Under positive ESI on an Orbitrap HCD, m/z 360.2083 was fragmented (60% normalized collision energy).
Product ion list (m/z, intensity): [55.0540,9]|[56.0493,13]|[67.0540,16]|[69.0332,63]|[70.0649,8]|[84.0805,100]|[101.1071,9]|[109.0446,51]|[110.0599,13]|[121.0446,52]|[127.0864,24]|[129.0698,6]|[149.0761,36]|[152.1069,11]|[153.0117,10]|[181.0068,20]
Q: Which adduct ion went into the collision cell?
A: [M+H]+
Q: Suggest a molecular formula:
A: C20H26FN3O2
Q: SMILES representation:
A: C1CC1C(=O)N1CCC(NC(=O)NCC2(c3ccc(F)cc3)CC2)CC1
